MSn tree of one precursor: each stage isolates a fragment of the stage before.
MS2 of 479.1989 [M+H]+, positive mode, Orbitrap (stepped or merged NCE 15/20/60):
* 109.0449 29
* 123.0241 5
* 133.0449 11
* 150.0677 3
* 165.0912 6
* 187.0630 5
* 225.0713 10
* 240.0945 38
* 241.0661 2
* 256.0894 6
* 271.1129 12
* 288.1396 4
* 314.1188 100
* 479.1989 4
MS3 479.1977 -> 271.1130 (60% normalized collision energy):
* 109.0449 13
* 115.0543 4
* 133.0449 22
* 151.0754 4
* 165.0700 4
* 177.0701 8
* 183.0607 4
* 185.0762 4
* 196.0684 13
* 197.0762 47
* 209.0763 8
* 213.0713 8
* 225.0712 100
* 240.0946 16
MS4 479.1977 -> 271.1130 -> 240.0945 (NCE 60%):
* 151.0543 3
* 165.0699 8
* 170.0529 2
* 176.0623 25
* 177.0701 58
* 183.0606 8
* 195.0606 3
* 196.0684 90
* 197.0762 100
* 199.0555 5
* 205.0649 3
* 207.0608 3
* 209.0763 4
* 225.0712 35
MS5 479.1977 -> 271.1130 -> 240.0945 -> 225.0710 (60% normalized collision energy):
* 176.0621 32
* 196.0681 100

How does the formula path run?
C27H28FN2O5+ -(C10H12N2O3)-> C17H16FO2+ -(CH3O)-> C16H13FO+ -(CH3)-> C15H10FO+
FORMULA: C27H27FN2O5
SMILES: COc1cc2c(cc1OC)C(c1ccc(F)cc1)N(C(=O)NC(Cc1ccccc1)C(=O)O)CC2
